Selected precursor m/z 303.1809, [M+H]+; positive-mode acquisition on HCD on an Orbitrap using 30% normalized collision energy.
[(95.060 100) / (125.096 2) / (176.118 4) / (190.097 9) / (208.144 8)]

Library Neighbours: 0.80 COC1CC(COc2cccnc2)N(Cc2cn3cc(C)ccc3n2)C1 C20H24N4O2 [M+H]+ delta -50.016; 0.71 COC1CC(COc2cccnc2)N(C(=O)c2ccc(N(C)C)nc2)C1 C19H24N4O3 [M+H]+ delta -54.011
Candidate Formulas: C16H30OS2 (-0.6 ppm), C11H23ClN8 (+0.7 ppm), C16H22N4O2 (-2.2 ppm), C15H26O6 (+2.3 ppm), C8H24ClFN8O (-3.1 ppm); 9 CHNOPSFCl formulas within 5 ppm
Formula: C16H22N4O2
Fragments: 208.144 C11H18N3O+, 190.097 C10H12N3O+, 176.118 C10H14N3+, 95.060 C5H7N2+
Smiles: COC1CC(COc2cccnc2)N(Cc2ccnn2C)C1
